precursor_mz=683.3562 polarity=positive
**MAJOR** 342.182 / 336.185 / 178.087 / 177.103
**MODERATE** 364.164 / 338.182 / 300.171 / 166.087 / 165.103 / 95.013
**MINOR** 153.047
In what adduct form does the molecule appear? [2M+H]+. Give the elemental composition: C19H23N3O3. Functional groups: amide, aniline nitrogen, benzene ring, piperidine, furan. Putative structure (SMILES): CC(=O)Nc1cc(NC2CCN(C(=O)c3ccoc3)CC2)ccc1C. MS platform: Bruker timsTOF Pro 2. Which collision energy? 40 eV. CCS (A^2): 258.0.
